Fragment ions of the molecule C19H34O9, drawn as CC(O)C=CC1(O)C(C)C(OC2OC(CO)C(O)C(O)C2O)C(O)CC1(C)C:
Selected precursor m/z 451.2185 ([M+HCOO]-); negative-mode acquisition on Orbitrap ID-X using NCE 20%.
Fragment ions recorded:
5-30%	89.0242 [C3H5O3-],101.0243 [C4H5O3-],119.0348 [C4H7O4-],161.0456 [C6H9O5-],451.2189
30-100%	44.9978 [CHO2-],179.0557 [C6H11O6-],405.2109 [C19H33O9-]
